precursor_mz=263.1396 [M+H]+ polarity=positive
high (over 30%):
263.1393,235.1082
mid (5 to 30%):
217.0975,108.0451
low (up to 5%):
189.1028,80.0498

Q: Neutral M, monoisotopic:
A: 262.1317
Q: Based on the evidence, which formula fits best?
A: C14H18N2O3
Q: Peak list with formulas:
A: 235.1082 C12H15N2O3+; 217.0975 C12H13N2O2+; 108.0451 C6H6NO+
Q: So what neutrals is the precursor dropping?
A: C2H4 (ethylene) to 235.1082, C2H6O (ethanol) to 217.0975
Q: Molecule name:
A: 1-[(6-ethoxypyridin-2-yl)methyl]-3,4-dimethylpyrrolidine-2,5-dione
Q: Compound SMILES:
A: CCOc1cccc(CN2C(=O)C(C)C(C)C2=O)n1
Q: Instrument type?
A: Bruker timsTOF Pro 2
Q: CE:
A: 20 eV
Q: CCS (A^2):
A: 157.9
